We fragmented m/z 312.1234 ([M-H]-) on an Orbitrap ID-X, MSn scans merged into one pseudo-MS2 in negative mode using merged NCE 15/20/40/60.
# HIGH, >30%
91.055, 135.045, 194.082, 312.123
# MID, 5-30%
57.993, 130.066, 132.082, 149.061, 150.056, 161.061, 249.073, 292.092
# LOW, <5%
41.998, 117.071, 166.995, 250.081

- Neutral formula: C18H19NO4
- Assign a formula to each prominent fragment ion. 194.082 C10H12NO3-, 161.061 C10H9O2-, 150.056 C8H8NO2-, 149.061 C9H9O2-, 135.045 C8H7O2-, 130.066 C9H8N-, 91.055 C7H7-, 57.993 CNO2-
- Identify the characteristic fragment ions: 41.998 = cyanate
- Can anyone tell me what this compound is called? CPA inhibitor
- Give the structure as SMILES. C(=O)(Cc1ccccc1)N(O)CC(Cc1ccccc1)C(=O)O
